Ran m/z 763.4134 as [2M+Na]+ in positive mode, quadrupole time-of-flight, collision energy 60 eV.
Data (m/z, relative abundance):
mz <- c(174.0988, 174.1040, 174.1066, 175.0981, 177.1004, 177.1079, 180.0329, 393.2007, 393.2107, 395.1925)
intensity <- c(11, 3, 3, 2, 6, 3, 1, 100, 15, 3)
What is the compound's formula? C19H26N6O2. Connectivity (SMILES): C1(N(Cc2nccn2C)C(=O)NCc2ccc(N3CCOCC3)nc2)CC1.
